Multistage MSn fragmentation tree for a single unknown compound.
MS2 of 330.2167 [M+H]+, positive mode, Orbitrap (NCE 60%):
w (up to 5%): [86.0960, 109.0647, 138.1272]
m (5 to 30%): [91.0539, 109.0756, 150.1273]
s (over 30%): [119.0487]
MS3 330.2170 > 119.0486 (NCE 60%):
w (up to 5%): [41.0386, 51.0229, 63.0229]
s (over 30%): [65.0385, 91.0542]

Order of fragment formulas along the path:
C19H28N3O2+ -(C11H21N3O)-> C8H7O+
FORMULA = C19H27N3O2
SMILES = Cc1ccc(C(=O)N2CCC(C(N)=O)(N3CCCCC3)CC2)cc1
